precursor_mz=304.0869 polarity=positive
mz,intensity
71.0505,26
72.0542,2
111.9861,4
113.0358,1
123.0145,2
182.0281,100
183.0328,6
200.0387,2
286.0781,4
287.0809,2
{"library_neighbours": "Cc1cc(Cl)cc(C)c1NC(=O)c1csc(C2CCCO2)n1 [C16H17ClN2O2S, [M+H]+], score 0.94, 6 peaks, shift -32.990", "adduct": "[M+H]+", "neutral_mass": "303.0790", "formula": "C13H13N5O2S", "fragments": "286.0781 C13H12N5OS+; 182.0281 C8H8NO2S+; 111.9861 C4H2NOS+; 71.0505 C4H7O+", "rdbe": "10", "groups": "amide, nitrile, pyrazole, thiazole", "smiles": "Cn1cc(C#N)c(NC(=O)c2csc(C3CCCO3)n2)n1", "name": "N-(4-cyano-1-methyl-1H-pyrazol-3-yl)-2-(oxolan-2-yl)-1,3-thiazole-4-carboxamide", "instrument": "Bruker timsTOF Pro 2", "collision_energy": "40 eV", "ccs": "169.7"}
